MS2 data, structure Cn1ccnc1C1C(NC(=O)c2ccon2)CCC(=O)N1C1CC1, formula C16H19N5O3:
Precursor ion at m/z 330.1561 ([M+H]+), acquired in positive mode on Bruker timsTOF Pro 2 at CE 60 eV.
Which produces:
83.0609 19 C4H7N2+
95.0610 28 C5H7N2+
96.0084 27 C4H2NO2+
107.0607 13 C6H7N2+
120.0667 9
121.0761 12 C7H9N2+
123.0556 17 C6H7N2O+
133.0748 37
134.0730 32 C7H8N3+
148.0873 37
150.0668 20 C7H8N3O+
151.0508 10 C7H7N2O2+
161.0624 11
162.0665 23
176.0820 100
204.0771 26
